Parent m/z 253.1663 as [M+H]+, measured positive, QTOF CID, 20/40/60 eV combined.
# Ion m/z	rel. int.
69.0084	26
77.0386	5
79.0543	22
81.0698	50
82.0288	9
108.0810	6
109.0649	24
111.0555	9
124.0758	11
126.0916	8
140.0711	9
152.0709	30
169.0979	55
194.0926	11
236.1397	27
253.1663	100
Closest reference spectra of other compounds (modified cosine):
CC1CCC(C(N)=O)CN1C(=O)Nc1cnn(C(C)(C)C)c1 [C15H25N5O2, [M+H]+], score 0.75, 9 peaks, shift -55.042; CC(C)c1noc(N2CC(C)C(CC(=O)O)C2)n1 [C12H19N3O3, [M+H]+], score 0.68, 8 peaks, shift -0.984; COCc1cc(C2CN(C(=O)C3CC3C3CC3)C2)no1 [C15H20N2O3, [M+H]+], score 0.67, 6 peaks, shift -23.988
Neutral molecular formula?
C12H20N4O2
Structure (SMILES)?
CC(C)c1noc(N2CC(C(N)=O)CCC2C)n1
